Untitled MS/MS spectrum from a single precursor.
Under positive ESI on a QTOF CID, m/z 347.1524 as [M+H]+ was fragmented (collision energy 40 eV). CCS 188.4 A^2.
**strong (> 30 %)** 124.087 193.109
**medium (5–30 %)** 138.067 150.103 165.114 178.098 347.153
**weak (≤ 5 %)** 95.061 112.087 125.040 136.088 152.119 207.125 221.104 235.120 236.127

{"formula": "C17H19FN4O3", "smiles": "Cc1cc(N2CCC(NC(=O)COc3ccc(F)cc3)C2=O)n(C)n1"}
